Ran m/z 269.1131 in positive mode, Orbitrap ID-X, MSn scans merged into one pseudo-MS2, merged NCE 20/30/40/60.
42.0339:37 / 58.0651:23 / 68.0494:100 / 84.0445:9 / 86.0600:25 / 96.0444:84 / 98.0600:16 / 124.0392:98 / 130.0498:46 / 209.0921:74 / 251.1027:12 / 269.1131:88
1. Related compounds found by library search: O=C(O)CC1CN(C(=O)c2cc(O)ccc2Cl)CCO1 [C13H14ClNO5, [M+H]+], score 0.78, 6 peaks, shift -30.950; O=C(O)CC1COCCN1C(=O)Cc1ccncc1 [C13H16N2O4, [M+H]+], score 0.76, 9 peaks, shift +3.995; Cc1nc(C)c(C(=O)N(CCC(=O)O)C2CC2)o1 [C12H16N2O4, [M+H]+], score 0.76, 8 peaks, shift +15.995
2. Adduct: [M+H]+
3. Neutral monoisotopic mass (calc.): 268.1059
4. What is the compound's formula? C12H16N2O5
5. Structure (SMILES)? Cc1nc(C)c(C(=O)N2CCOCC2CC(=O)O)o1
